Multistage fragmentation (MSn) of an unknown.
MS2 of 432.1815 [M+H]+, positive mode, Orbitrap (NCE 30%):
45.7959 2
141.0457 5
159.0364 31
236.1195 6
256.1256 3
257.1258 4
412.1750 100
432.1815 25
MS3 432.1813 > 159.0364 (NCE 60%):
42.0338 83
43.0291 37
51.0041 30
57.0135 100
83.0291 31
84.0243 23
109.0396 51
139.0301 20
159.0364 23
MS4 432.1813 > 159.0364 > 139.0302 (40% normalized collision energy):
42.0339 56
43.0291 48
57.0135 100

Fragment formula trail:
C19H23F5N5O+ -(C13H18F3N3)-> C6H5F2N2O+ -(FH)-> C6H4FN2O+
FORMULA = C19H22F5N5O
SMILES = CN(CC1CCN(C(=O)c2cn(C)nc2C(F)F)CC1)c1cc(C(F)(F)F)ccn1
